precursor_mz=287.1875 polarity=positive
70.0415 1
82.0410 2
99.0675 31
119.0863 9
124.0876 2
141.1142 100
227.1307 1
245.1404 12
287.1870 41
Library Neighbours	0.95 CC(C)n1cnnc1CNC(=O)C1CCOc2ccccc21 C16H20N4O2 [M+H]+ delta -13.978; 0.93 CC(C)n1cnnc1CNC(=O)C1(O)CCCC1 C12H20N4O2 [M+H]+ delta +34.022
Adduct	[M+H]+
Neutral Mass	286.1794
Candidate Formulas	C13H23FN4O2 (-1.0 ppm), C16H22N4O (+3.0 ppm), C10H24F2N4O3 (-5.0 ppm), C11H22F4N4 (+7.6 ppm), C15H26O5 (+7.7 ppm); 11 CHNOPSFCl formulas within 10 ppm
Formula	C16H22N4O
Fragments	245.1404 C13H17N4O+; 141.1142 C6H13N4+; 119.0863 C9H11+; 99.0675 C3H7N4+
Groups	amide; benzene ring
Smiles	Cc1ccc(C)c(CC(=O)NCc2nncn2C(C)C)c1
Instrument	Bruker timsTOF Pro 2
Collision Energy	20 eV
